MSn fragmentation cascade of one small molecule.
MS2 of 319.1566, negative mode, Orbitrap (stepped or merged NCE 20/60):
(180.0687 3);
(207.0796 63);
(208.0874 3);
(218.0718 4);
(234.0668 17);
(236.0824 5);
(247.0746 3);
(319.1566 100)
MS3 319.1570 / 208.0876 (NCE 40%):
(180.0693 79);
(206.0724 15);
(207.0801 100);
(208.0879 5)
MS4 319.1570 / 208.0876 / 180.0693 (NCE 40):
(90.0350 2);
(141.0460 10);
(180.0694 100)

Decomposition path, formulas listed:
C19H19N4O-, minus C6H9NO gives C13H10N3-, minus CH2N gives C12H8N2-
Precursor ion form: [M-H]-. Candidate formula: C19H20N4O. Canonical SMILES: CN1CCCC1C(=O)Nc1ccc(-c2nc3ccccc3[nH]2)cc1.
